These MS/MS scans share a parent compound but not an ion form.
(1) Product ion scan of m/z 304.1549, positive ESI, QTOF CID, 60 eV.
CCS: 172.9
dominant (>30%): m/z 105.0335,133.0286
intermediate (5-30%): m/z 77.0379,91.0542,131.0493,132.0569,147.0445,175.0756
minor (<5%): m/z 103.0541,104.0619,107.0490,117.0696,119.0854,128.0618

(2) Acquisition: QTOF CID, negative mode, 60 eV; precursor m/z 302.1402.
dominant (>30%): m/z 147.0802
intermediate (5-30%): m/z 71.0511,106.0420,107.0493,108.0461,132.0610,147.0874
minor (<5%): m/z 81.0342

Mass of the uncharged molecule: 303.1476 from 304.1549 as [M+H]+; 303.1475 from 302.1402 as [M-H]-.
{"formula": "C17H21NO4", "fragments": "from the [M-H]- precursor, 147.0802 C10H11O-, 108.0461 C6H6NO-, 107.0493 C7H7O-, 106.0420 C7H6O-, 71.0511 C4H7O-", "smiles": "CC1(C)COc2c(C(=O)N3CCC(C(=O)O)CC3)cccc21", "name": "1-(3,3-dimethyl-2,3-dihydro-1-benzofuran-7-carbonyl)piperidine-4-carboxylic acid"}
